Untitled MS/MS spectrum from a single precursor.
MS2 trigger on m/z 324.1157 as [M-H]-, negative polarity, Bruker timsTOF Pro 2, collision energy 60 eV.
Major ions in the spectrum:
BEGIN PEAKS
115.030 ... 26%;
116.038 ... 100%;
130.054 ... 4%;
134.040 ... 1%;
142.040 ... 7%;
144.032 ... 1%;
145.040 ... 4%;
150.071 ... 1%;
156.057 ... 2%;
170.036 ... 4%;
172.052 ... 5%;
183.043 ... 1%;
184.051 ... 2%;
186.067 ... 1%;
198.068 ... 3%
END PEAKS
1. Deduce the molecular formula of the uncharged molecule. C18H16FN3O2
2. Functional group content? amide, benzene ring, morpholine, imidazole, aryl fluoride
3. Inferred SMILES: O=C(c1ccc2[nH]cnc2c1)N1CCOC(c2ccc(F)cc2)C1
